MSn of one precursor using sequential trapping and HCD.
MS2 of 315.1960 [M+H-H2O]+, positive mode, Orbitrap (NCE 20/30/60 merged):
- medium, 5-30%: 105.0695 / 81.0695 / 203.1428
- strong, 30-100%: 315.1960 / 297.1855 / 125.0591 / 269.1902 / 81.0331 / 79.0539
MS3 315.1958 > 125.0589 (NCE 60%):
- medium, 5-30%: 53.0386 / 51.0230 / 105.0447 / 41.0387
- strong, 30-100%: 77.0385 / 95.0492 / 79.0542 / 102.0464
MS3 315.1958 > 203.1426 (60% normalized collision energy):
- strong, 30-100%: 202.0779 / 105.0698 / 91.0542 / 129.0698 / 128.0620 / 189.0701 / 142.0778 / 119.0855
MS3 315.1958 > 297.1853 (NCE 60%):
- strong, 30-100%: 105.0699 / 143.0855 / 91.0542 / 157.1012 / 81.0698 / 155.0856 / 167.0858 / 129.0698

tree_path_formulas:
C20H27O3+ -(C13H18O)-> C7H9O2+
C20H27O3+ -(C6H8O2)-> C14H19O+
C20H27O3+ -(H2O)-> C20H25O2+
formula: C20H28O4
smiles: CC1CC(O)C2(C)C(C(=O)O)=CCCC2C1(C)CCc1ccoc1
name: 5-[2-(FURAN-3-YL)ETHYL]-8-HYDROXY-5,6,8A-TRIMETHYL-3,4,4A,6,7,8-HEXAHYDRONAPHTHALENE-1-CARBOXYLIC ACID
reported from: Duranta erecta, Dodonaea viscosa
